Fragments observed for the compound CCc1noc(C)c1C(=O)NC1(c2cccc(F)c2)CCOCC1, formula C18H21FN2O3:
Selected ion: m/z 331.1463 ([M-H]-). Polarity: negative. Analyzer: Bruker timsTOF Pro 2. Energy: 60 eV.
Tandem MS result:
# MZ;Abundance [%];Annotation
65.999;72;
75.025;17;C6H3-
81.022;27;C4H3NO-
82.031;94;
83.050;20;C5H7O-
92.052;100;
94.031;31;
95.030;16;C6H4F-
96.033;9;C4H4N2O-
108.045;16;C6H6NO-
110.062;90;
123.019;9;C5H3N2O2-
137.037;29;
151.051;13;C7H7N2O2-
162.035;9;
162.038;7;C9H5FNO-
